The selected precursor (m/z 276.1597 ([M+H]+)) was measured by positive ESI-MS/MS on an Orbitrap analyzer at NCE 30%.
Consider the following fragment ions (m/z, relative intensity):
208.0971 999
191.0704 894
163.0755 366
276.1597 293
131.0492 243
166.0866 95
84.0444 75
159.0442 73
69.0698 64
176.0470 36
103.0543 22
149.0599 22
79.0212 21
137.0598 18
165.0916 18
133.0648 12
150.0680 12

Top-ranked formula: C16H21NO3. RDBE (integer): 7. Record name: Rolipram. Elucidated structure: COc1ccc(C2CNC(=O)C2)cc1OC1CCCC1.
